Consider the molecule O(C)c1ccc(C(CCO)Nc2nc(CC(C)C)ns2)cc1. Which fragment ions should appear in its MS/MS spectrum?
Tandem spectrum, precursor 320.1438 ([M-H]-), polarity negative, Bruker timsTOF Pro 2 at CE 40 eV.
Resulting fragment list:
peaks = [(145.0403, 100), (160.0646, 3), (175.0882, 9), (205.0984, 67), (260.0857, 17, "C13H14N3OS-")]
